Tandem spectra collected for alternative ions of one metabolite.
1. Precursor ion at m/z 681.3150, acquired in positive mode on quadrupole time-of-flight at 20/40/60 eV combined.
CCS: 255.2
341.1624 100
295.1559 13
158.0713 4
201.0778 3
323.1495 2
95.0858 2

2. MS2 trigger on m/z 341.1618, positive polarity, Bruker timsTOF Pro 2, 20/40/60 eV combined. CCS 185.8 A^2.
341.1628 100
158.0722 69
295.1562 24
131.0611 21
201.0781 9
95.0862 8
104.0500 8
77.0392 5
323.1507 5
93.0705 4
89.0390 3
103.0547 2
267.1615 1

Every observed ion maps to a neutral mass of 340.1539 from 681.3150 as [2M+H]+, 340.1545 from 341.1618 as [M+H]+.
Question: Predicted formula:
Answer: C18H20N4O3
Question: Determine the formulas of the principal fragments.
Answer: from the [2M+H]+ precursor, 341.1624 C18H21N4O3+, 295.1559 C17H19N4O+, 158.0713 C9H8N3+
Question: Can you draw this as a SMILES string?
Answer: O=C(O)C12CCC(C(=O)NCc3cccc(-n4cncn4)c3)(CC1)C2
